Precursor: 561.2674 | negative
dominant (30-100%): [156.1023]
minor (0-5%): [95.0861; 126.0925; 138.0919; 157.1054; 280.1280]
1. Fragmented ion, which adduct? [2M-H]-
2. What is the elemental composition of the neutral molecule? C13H19N3O4
3. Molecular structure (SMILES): O=C(O)Cn1ccc(NC(=O)CCC2CCOCC2)n1
4. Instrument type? Bruker timsTOF Pro 2
5. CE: 60 eV
6. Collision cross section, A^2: 237.8
